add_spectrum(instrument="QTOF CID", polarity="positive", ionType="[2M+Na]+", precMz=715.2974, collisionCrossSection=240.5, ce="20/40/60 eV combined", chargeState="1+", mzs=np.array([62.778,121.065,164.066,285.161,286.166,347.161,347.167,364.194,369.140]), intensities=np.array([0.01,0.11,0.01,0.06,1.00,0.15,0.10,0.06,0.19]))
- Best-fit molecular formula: C18H22N2O5
- Label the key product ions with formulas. 121.065 C8H9O+
- Substructure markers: 121.065 = methoxybenzyl
- Annotated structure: COc1ccc(CN2CC(C(=O)OCC3CCNC3=O)CC2=O)cc1
